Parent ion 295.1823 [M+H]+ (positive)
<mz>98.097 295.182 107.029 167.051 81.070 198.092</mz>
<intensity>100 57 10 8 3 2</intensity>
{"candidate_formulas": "C16H23FN2O2 (+2.3 ppm), C11H26N4O3S (+8.4 ppm), C13H27FN2O2S (-9.2 ppm); 13 CHNOPSFCl formulas within 10 ppm", "formula": "C16H23FN2O2", "fragments": "167.051 C9H8FO2+, 107.029 C7H4F+, 98.097 C6H12N+", "groups": "amide, methoxy, secondary amine, benzene ring, aryl fluoride", "smiles": "COCc1ccc(C(=O)N(C)C2CCCNCC2)cc1F", "name": "N-(azepan-4-yl)-3-fluoro-4-(methoxymethyl)-N-methylbenzamide", "instrument": "Bruker timsTOF Pro 2", "collision_energy": "20/40/60 eV combined", "ccs": "174.8"}
